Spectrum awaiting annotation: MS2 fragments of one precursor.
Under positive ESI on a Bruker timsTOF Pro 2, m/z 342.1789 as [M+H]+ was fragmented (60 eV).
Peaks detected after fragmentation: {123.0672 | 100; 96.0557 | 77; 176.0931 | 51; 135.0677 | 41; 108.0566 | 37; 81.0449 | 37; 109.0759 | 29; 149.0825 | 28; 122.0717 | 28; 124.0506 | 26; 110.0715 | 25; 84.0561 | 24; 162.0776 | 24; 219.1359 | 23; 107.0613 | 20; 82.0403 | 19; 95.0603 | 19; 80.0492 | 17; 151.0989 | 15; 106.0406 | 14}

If [M+H]+ is correct, the neutral compound is 342.1789 - 1.0073 = 341.1716 Da.
40 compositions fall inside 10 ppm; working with C15H19N9O (+1.1 ppm; RDBE 11).
Candidate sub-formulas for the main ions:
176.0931 C8H10N5+, loss of C7H10N4O
149.0825 C7H9N4+, loss of C8H11N5O
135.0677 C6H7N4+, loss of C9H13N5O
123.0672 C5H7N4+, loss of C10H13N5O
108.0566 C5H6N3+, loss of C10H14N6O
96.0557 C4H6N3+, loss of C11H14N6O
81.0449 C4H5N2+, loss of C11H15N7O
The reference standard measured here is N-(1-methyl-1H-pyrazol-4-yl)-4-{2-methyl-[1,2,4]triazolo[1,5-a]pyrazin-5-yl}piperazine-1-carboxamide, C15H19N9O, Cc1nc2cncc(N3CCN(C(=O)Nc4cnn(C)c4)CC3)n2n1.
